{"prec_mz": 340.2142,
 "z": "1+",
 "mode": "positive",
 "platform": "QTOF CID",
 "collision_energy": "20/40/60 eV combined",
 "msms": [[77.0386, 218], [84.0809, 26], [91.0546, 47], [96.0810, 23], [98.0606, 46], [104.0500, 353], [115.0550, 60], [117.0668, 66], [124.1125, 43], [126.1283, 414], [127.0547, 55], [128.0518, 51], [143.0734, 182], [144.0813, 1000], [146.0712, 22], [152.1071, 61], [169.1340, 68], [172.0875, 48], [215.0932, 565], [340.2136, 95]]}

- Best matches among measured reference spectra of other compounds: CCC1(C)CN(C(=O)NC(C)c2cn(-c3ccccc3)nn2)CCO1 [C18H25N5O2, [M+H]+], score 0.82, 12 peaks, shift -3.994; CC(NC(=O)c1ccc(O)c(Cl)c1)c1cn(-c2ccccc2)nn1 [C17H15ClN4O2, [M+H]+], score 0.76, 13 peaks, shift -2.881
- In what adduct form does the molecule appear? [M+H]+
- Identify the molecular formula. C19H25N5O
- Enter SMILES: CC(NC(=O)N(CC1CC1)CC1CC1)c1cn(-c2ccccc2)nn1
